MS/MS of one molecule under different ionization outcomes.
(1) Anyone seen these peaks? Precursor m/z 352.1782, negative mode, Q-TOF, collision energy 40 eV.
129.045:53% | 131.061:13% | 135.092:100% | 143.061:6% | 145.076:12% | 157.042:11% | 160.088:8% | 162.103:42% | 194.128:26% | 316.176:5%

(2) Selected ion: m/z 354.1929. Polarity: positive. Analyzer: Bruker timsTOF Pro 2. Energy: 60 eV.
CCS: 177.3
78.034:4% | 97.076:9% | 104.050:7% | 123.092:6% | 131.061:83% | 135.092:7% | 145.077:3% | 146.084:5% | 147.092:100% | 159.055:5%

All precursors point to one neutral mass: 353.1855 from 352.1782 as [M-H]-; 353.1856 from 354.1929 as [M+H]+.
1. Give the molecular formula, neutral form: C19H23N5O2
2. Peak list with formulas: from the [M+H]+ precursor, 147.092 C9H11N2+; 135.092 C8H11N2+; 131.061 C8H7N2+; 104.050 C7H6N+; 97.076 C5H9N2+
3. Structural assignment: COC1CC(c2nc(C)c(C)[nH]2)N(C(=O)Cc2c[nH]c3ncccc23)C1
